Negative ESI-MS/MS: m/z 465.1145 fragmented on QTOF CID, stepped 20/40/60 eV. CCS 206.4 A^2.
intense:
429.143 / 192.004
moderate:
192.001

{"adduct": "[M+Cl]-", "formula": "C20H25ClF2N2O4", "precursor_ion": "C20H25Cl2F2N2O4-", "groups": "amide; benzene ring; morpholine; aryl chloride", "smiles": "O=C(CC1(CC(=O)N2CCOCC2)CCCC1)Nc1ccc(OC(F)F)c(Cl)c1"}
